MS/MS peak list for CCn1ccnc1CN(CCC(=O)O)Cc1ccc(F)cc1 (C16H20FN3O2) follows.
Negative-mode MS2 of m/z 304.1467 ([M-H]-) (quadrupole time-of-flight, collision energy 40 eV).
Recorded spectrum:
abundant [> 30 %]: 204.0942. less abundant [5–30 %]: 81.0460 / 124.0564 / 95.0304 / 202.0786. low abundance [≤ 5 %]: 67.0302 / 134.0405 / 108.0563 / 80.0378 / 136.0563 / 95.0617.
CCS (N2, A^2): 170.3
